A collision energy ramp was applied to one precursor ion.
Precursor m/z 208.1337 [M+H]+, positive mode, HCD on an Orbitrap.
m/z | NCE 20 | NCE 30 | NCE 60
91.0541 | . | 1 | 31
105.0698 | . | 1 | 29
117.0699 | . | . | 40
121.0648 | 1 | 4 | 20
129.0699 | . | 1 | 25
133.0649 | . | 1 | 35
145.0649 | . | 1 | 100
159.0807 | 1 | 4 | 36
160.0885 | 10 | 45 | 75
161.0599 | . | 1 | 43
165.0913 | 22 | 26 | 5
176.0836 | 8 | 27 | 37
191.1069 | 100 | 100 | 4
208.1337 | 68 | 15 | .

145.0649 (C10H9O+) becomes the base peak at high energy, while 191.1069 (C12H15O2+) holds that role at low energy.
Question: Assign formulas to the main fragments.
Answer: 191.1069 C12H15O2+; 176.0836 C11H12O2+; 165.0913 C10H13O2+; 161.0599 C10H9O2+; 160.0885 C11H12O+; 159.0807 C11H11O+; 145.0649 C10H9O+; 133.0649 C9H9O+
Question: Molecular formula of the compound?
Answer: C12H17NO2
Question: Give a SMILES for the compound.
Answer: COc1cc2c(cc1OC)C(C)NCC2
Question: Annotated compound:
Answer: Salsolidine
Question: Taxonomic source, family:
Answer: Fabaceae
